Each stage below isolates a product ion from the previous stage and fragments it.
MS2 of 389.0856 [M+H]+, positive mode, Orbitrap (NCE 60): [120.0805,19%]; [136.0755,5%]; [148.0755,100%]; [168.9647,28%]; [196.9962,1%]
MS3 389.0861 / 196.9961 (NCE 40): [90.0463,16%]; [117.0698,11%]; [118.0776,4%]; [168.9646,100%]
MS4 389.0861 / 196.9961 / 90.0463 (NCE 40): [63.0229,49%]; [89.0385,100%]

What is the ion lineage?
C19H22BrN2O2+, minus C10H12N2O2 gives C9H10Br+
Q: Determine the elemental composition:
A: C19H21BrN2O2
Q: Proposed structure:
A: CC(C)(C(=O)NCc1cc2c([nH]c1=O)CCC2)c1ccccc1Br
